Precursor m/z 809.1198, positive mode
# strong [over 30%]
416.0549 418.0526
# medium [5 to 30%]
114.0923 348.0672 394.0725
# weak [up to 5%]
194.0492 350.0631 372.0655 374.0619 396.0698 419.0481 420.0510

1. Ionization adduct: [2M+Na]+
2. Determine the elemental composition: C15H20ClNO7S
3. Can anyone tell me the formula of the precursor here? C30H40Cl2N2NaO14S2+
4. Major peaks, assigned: 348.0672 C14H19ClNO5S+; 114.0923 C6H12NO+
5. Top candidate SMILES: COCC1(C(=O)O)CCCN1S(=O)(=O)c1cc(Cl)c(OC)cc1OC
6. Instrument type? Bruker timsTOF Pro 2
7. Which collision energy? 40 eV
8. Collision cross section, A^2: 276.1
